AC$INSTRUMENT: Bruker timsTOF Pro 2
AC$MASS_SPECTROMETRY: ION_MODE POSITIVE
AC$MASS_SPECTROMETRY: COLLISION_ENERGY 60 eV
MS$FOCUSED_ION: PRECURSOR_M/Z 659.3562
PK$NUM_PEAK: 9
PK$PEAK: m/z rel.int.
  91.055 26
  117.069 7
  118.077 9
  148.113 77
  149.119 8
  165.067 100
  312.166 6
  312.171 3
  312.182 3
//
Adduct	[2M+H]+
Formula	C18H23N3O3
Fragments	165.067 C8H9N2O2+; 148.113 C10H14N+; 118.077 C9H10+; 117.069 C9H9+; 91.055 C7H7+
Diagnostic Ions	91.055 = benzyl/tropylium
Name	N-(1-hydroxy-3-phenylpropan-2-yl)-N,3-dimethyl-5H,6H,7H-pyrazolo[3,2-b][1,3]oxazine-2-carboxamide
Smiles	C(c1ccccc1)C(CO)N(C)C(=O)c1nn2c(c1C)OCCC2
